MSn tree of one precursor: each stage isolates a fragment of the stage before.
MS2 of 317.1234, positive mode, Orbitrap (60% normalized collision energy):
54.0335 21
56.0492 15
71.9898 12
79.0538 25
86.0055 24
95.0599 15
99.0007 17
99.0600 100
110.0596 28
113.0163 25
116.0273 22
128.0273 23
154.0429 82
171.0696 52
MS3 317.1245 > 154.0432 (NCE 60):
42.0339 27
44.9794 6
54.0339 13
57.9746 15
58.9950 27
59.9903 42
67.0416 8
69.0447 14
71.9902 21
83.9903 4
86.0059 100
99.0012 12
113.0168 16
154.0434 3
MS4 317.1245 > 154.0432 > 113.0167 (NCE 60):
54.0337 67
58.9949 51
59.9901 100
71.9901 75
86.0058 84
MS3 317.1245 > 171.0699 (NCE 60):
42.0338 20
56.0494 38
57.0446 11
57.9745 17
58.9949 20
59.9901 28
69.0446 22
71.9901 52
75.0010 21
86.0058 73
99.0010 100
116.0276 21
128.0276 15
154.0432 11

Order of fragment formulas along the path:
C13H19F2N4OS+ -(C7H11F2NO)-> C6H8N3S+ -(C2H3N)-> C4H5N2S+
C13H19F2N4OS+ -(C7H8F2O)-> C6H11N4S+
adduct: [M+H]+
formula: C13H18F2N4OS
smiles: Cc1nnc(N2CC(NC(=O)C3CCC(F)(F)CC3)C2)s1
